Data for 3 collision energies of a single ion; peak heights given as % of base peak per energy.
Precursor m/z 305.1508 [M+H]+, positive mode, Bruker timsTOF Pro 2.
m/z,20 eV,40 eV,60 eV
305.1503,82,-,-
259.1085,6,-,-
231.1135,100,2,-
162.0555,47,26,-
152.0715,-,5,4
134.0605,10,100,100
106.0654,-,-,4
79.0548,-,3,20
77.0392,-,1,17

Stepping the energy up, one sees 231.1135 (C13H15N2O2+) lose its lead to 134.0605 (C8H8NO+).
Provide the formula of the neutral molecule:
C16H20N2O4
Library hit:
ethyl 1-{2H,3H,4H-pyrano[2,3-c]pyridine-6-carbonyl}pyrrolidine-2-carboxylate
Annotated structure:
CCOC(=O)C1CCCN1C(=O)c1cc2c(cn1)OCCC2
